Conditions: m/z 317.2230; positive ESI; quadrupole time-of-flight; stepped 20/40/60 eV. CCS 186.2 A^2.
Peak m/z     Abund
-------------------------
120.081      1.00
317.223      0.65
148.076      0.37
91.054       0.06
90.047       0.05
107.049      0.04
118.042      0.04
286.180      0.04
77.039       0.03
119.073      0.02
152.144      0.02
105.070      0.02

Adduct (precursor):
[M+H]+
What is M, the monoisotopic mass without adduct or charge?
316.2151
Which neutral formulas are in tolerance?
C19H28N2O2 (+2.0 ppm), C17H33O3P (-3.2 ppm), C14H29ClN6 (+4.7 ppm), C17H27F3N2 (+9.8 ppm); 12 CHNOPSFCl formulas within 10 ppm
Which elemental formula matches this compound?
C19H28N2O2
Are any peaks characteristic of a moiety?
91.054 = benzyl/tropylium, 77.039 = phenyl
What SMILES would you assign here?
CNC(=O)c1ccc(CN(C)C(=O)CC2CCCC(C)C2)cc1
